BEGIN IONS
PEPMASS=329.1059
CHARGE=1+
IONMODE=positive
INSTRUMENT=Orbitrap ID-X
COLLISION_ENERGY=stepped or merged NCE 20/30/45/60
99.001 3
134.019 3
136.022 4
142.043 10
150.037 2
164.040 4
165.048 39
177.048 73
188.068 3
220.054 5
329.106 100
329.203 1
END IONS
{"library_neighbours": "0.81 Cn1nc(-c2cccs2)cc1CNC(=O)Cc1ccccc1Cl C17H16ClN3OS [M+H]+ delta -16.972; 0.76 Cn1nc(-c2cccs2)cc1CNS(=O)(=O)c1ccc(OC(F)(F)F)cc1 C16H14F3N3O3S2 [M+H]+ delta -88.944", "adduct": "[M+H]+", "neutral_mass": "328.0994", "formula": "C16H16N4O2S", "precursor_ion": "C16H17N4O2S+", "fragments": "220.054 C10H10N3OS+; 177.048 C9H9N2S+; 165.048 C8H9N2S+", "smiles": "Cn1nc(-c2cccs2)cc1CNC(=O)c1cc(C2CC2)on1"}
